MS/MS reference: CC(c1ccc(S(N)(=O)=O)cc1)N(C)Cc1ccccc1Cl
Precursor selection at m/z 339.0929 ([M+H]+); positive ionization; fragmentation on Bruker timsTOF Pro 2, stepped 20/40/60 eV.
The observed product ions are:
| Ion m/z | Relative | Ion |
| ---: | ---: | ---: |
| 103.0546 | 0.30 | C8H7+ |
| 120.0813 | 0.60 | C8H10N+ |
| 121.0652 | 0.24 |  |
| 125.0158 | 1.00 | C7H6Cl+ |
| 156.0582 | 0.67 | C8H11ClN+ |
| 184.0435 | 0.81 | C8H10NO2S+ |
| 339.0937 | 0.22 | C16H20ClN2O2S+ |
Ion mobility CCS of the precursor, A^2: 179.0
